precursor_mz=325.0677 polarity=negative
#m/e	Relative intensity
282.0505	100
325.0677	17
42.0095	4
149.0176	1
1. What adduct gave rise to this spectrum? [M-H]-
2. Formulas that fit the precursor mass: C15H11FN6S (-0.1 ppm), C16H17Cl2FN2 (-0.9 ppm), C13H13F2N4O2P (+1.7 ppm); 40 CHNOPSFCl formulas within 5 ppm
3. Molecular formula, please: C15H11FN6S
4. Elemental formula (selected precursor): C15H10FN6S-
5. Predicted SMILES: Fc1ccc(-n2nnnc2CSc2nc3ccccc3[nH]2)cc1
6. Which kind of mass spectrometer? Orbitrap ID-X
7. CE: 15% (normalized)
